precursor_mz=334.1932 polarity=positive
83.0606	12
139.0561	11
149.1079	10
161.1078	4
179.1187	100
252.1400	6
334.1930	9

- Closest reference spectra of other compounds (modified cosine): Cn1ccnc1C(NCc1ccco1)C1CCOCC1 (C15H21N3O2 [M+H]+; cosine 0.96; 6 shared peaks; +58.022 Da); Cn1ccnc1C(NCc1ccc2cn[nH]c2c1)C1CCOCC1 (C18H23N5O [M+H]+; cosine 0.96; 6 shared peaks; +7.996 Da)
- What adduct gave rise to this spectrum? [M+H]+
- Molecular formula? C18H24FN3O2
- Which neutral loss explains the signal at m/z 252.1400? C4H6N2
- Structure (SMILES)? COc1ccc(CNC(c2nccn2C)C2CCOCC2)cc1F
- Which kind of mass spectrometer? Bruker timsTOF Pro 2
- CE: 20 eV
- CCS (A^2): 176.2
